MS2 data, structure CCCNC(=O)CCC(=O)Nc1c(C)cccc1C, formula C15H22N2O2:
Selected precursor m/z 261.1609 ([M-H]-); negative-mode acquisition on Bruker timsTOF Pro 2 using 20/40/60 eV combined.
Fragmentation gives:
# abundant
120.082 [C8H10N-]
# less abundant
140.072 [C7H10NO2-] 112.076 [C6H10NO-]
CCS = 177.6
